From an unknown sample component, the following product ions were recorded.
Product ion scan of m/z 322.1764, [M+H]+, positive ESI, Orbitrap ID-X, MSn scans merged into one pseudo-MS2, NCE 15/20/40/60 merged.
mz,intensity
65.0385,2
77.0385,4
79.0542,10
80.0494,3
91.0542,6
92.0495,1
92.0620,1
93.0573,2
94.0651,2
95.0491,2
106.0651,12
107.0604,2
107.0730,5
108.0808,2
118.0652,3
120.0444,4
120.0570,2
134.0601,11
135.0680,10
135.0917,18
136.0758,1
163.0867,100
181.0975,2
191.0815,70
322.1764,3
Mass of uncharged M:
321.1689
What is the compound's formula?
C16H23N3O4
IHD?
7
Can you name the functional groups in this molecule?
carboxylic acid; amide
Structure, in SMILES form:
CCC(C)C(NC(=O)Cn1nc2c(cc1=O)CCCC2)C(=O)O
